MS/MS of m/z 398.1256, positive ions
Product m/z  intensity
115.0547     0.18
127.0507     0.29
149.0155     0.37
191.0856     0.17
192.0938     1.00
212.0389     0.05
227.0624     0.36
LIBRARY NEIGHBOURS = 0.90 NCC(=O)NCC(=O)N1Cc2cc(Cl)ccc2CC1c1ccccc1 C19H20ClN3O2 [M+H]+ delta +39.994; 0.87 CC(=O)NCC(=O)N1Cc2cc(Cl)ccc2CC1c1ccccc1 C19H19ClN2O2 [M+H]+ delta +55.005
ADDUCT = [M+H]+
FORMULA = C21H20ClN3O3
PRECURSOR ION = C21H21ClN3O3+
FRAGMENTS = 227.0624 C15H12Cl+; 212.0389 C14H9Cl+; 192.0938 C15H12+; 191.0856 C15H11+; 149.0155 C9H6Cl+; 127.0507 C5H7N2O2+; 115.0547 C9H7+
SMILES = CN1C(=O)CN(CC(=O)N2Cc3cc(Cl)ccc3CC2c2ccccc2)C1=O
INSTRUMENT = Bruker timsTOF Pro 2
COLLISION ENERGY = 40 eV
CCS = 192.6
